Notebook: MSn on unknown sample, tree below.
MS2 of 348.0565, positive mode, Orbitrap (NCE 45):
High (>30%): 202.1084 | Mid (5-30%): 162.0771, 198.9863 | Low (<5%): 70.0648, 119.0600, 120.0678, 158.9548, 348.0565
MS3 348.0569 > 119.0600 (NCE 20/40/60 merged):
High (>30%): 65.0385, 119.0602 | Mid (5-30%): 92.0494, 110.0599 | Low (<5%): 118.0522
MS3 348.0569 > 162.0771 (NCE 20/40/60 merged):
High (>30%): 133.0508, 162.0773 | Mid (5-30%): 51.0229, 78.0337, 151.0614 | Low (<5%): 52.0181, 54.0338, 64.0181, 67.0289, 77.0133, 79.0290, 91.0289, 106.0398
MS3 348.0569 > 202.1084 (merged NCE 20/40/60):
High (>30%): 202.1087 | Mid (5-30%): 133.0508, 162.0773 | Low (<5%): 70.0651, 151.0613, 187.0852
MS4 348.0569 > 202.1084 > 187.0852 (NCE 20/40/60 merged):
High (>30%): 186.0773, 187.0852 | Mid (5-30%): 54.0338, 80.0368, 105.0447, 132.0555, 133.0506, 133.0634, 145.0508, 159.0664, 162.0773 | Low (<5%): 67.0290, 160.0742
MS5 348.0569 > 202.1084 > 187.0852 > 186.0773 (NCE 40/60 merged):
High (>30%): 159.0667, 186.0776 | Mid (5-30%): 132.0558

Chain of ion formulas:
C13H15BrN7+ -(C6H8BrN5)-> C7H7N2+
C13H15BrN7+ -(C6H7BrN2)-> C7H8N5+
C13H15BrN7+ -(C3H3BrN2)-> C10H12N5+ -(CH3)-> C9H9N5+ -(H)-> C9H8N5+
Question: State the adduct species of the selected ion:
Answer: [M+H]+
Question: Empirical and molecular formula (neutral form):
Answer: C13H14BrN7
Question: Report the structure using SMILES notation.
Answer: Cn1ncc2c(N3CC(Cn4cc(Br)cn4)C3)ncnc21
Question: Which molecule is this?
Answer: 4-bromo-1-[(1-{1-methyl-1H-pyrazolo[3,4-d]pyrimidin-4-yl}azetidin-3-yl)methyl]-1H-pyrazole
